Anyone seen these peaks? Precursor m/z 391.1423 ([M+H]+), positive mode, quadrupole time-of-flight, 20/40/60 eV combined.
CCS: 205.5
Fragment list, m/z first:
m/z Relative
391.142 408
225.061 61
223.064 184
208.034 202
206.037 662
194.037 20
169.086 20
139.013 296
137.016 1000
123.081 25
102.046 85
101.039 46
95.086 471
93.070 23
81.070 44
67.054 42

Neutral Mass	390.1346
Precursor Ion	C20H24ClN2O4+
Formula	C20H23ClN2O4
Rdbe	10
Name	4-[({[5-(4-chlorophenyl)-4-methyl-1,3-oxazol-2-yl]methyl}carbamoyl)methyl]cyclohexane-1-carboxylic acid
Smiles	Cc1nc(CNC(=O)CC2CCC(C(=O)O)CC2)oc1-c1ccc(Cl)cc1
